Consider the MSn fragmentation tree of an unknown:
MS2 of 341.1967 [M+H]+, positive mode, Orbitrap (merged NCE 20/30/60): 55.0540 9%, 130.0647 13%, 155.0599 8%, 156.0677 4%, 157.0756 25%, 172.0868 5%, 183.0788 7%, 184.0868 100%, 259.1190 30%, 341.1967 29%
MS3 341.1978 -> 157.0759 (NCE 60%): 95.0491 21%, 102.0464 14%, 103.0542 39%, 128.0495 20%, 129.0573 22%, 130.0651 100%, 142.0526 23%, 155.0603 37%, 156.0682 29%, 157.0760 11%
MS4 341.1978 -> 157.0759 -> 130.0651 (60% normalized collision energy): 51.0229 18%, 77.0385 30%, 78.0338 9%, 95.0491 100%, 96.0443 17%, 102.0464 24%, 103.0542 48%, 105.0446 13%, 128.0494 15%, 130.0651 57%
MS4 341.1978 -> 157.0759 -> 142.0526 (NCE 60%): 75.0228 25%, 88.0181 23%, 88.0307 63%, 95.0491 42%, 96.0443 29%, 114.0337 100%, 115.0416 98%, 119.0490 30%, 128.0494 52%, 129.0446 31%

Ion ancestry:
C19H25N4O2+ -(C9H16N2O2)-> C10H9N2+ -(CHN)-> C9H8N+
C19H25N4O2+ -(C9H16N2O2)-> C10H9N2+ -(CH3)-> C9H6N2+
From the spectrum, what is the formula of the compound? C19H24N4O2
What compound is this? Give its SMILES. O=C(COC1CCCCC1)N1CCc2[nH]cnc2C1c1cccnc1
